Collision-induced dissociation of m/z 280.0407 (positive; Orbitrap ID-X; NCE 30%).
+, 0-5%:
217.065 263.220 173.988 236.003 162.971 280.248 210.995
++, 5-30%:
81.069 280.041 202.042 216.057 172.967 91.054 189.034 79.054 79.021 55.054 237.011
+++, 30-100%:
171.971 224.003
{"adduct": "[M+H-H2O]+", "formula": "C13H13Cl2N3O", "precursor_ion": "C13H12Cl2N3+", "groups": "alcohol; benzene ring; aryl chloride", "smiles": "OC1(Cc2cn(-c3ccc(Cl)c(Cl)c3)nn2)CCC1"}
